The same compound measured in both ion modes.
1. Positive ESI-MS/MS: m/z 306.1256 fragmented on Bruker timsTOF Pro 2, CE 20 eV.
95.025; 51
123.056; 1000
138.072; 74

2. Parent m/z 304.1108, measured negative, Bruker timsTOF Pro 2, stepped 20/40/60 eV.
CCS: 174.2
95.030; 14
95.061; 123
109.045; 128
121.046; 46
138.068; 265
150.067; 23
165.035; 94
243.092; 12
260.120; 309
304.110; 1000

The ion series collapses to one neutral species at 305.1183 from 306.1256 as [M+H]+, 305.1181 from 304.1108 as [M-H]-.
What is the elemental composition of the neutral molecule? C15H16FN3O3
Annotate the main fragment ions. from the [M-H]- precursor, 260.120 C14H15FN3O-, 165.035 C9H6FO2-, 138.068 C6H8N3O-, 109.045 C7H6F-, 95.061 C5H7N2-
Structure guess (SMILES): CCn1cc(C(=O)NC(Cc2ccc(F)cc2)C(=O)O)cn1
